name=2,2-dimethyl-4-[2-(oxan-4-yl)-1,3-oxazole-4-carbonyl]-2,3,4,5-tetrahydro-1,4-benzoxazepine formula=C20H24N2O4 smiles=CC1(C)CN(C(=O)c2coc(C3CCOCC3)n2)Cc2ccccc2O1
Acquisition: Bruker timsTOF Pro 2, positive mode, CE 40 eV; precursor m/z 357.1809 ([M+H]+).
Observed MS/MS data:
(107.0499;0.114)
(150.0557;0.075)
(152.0715;0.085)
(180.0662;1.000)
(198.0767;0.063)
(233.1292;0.115)
(251.1396;0.311)
